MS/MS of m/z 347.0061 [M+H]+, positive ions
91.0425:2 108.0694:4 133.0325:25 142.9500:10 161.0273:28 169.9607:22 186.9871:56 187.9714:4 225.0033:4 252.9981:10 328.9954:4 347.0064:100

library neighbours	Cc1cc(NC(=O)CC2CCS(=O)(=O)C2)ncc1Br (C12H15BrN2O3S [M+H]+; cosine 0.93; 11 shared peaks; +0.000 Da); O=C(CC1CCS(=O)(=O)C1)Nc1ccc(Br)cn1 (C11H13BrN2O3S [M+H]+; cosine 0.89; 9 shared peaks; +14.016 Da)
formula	C12H15BrN2O3S
smiles	Cc1nc(NC(=O)CC2CCS(=O)(=O)C2)ccc1Br
instrument	Bruker timsTOF Pro 2
collision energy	20/40/60 eV combined
ccs	167.2
